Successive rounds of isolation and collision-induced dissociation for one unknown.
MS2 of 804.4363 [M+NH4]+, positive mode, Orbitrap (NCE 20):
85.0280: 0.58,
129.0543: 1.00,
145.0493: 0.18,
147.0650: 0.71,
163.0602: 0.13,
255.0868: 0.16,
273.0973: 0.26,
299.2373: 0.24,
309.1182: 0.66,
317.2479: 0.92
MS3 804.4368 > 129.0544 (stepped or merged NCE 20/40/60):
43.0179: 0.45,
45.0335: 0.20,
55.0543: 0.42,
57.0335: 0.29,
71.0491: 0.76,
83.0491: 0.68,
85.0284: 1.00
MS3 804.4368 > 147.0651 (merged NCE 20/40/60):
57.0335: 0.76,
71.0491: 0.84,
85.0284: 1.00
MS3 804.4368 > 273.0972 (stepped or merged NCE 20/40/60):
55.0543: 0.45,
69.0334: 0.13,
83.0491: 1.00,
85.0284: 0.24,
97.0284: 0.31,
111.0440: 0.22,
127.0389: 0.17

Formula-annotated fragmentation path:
C39H66NO16+ -(C33H57NO13)-> C6H9O3+
C39H66NO16+ -(C33H55NO12)-> C6H11O4+
C39H66NO16+ -(C27H49NO9)-> C12H17O7+
{"formula": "C39H62O16", "class": "Lipids and lipid-like molecules > Steroids and steroid derivatives > Steroidal glycosides", "smiles": "CC(=O)C1=CCC2C3CCC4CC(OC5OC(CO)C(OC6OC(C)C(O)C(O)C6O)C(O)C5OC5OC(CO)C(O)C(O)C5O)CCC4(C)C3CCC12C"}
